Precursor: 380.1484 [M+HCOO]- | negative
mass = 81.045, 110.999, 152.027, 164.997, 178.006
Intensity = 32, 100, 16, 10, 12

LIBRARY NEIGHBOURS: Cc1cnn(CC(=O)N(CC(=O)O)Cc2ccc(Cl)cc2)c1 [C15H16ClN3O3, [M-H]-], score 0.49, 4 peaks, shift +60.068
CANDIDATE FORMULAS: C17H17N7O (+2.2 ppm), C16H22ClN5O (-3.3 ppm), C9H21F4N7S (-4.0 ppm), C15H27FNO2PS (+5.3 ppm); 45 CHNOPSFCl formulas within 10 ppm
FORMULA: C16H22ClN5O
PRECURSOR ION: C17H23ClN5O3-
SMILES: CN(C)CC(NC(=O)NCc1ccnn1C)c1ccc(Cl)cc1
INSTRUMENT: Bruker timsTOF Pro 2
COLLISION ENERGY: 60 eV
CCS: 193.4
